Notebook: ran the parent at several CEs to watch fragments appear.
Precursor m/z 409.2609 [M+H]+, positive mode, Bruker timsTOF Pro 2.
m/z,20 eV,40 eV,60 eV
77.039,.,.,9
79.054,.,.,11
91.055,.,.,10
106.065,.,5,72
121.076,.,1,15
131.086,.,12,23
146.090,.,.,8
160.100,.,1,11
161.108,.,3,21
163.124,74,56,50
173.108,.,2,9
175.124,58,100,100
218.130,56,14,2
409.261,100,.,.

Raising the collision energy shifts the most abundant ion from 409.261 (C24H33N4O2+) to 175.124 (C11H15N2+).
Q: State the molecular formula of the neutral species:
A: C24H32N4O2
Q: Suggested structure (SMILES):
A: Cc1ccc(CNC(=O)N2CCOC(CCc3ccccc3)C2)c(N2CCCC2)n1
